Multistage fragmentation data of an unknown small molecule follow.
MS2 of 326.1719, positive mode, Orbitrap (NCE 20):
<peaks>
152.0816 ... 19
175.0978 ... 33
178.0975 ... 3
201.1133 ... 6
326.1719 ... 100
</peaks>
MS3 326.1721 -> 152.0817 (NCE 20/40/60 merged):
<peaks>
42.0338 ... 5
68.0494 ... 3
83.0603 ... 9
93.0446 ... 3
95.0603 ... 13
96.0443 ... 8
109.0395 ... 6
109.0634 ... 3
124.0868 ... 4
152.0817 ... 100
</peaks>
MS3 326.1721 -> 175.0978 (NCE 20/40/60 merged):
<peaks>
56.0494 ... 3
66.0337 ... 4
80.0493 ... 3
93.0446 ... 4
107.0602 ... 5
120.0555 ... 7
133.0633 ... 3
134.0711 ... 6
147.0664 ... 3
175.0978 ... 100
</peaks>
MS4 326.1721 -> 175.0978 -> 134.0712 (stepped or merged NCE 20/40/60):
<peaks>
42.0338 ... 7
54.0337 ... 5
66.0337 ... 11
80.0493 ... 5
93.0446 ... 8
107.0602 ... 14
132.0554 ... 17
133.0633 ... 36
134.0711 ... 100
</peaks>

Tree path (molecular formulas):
C16H20N7O+ -(C9H10N4)-> C7H10N3O+
C16H20N7O+ -(C7H9N3O)-> C9H11N4+ -(C2H3N)-> C7H8N3+
ADDUCT: [M+H]+
FORMULA: C16H19N7O
SMILES: COc1ccnc(N2CCN(c3nccn4nc(C)cc34)CC2)n1
